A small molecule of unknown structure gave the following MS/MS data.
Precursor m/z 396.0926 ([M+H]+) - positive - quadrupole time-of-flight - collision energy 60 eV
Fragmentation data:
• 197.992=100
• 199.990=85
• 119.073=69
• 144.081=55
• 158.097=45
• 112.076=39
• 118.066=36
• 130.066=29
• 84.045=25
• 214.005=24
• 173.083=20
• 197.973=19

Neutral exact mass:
395.0845
Major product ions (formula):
197.992 C8H9BrN+, 144.081 C10H10N+, 119.073 C8H9N+
What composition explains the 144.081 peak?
C10H10N+
Neutral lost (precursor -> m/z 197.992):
C9H14N2O3
Formula:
C17H22BrN3O3
Rings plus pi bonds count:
8
Which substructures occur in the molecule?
amide; lactam; benzene ring; aryl bromide
Structural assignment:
c1cc(Br)c(C)cc1N1CC(C(=O)N(CC)CC(=O)NC)CC1=O
